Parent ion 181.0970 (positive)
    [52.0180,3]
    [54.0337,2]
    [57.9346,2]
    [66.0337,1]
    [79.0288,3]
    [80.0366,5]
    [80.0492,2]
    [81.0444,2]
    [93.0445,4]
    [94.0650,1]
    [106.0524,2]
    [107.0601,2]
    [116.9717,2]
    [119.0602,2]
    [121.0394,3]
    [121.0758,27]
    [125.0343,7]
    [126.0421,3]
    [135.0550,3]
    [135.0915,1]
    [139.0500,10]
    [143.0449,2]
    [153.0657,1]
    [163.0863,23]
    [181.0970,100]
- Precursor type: [M+H]+
- Monoisotopic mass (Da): 180.0899
- Give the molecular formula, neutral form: C9H12N2O2
- Peak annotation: 163.0863 C9H11N2O+, 139.0500 C6H7N2O2+, 125.0343 C5H5N2O2+, 121.0758 C7H9N2+, 80.0366 C4H4N2+
- In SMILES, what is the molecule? CC1CCCc2ncc(C(=O)O)n21
- Which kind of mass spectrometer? Orbitrap ID-X
- CE: NCE 20/45/60 merged
